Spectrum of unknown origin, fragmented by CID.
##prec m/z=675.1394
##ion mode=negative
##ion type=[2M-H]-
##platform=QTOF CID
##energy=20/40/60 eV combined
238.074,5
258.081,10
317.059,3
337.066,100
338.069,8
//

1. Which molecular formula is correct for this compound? C15H15FN2O4S
2. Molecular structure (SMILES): c1cc(NS(=O)(=O)c2ccc(OC)cc2F)cc(C(=O)NC)c1
